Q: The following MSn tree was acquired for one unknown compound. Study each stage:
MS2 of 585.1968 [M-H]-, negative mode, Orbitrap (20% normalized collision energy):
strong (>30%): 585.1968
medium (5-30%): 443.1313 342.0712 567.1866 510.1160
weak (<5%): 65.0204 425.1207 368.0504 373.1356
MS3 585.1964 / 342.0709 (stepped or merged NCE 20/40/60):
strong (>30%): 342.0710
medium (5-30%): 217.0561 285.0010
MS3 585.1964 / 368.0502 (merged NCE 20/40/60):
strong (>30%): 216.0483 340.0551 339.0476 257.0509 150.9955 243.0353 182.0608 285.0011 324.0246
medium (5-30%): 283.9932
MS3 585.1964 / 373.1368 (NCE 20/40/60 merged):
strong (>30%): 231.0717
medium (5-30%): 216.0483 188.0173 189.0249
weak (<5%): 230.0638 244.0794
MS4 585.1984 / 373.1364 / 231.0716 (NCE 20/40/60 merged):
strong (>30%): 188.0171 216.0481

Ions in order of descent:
C34H34ClN2O3S-, minus C15H17NO2 gives C19H17ClNOS-
Question: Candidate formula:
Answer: C34H35ClN2O3S
Question: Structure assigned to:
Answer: Quiflapon
Question: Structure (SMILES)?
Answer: CC(C)(C)Sc1c(CC(C)(C)C(=O)O)n(Cc2ccc(Cl)cc2)c2ccc(OCc3ccc4ccccc4n3)cc12
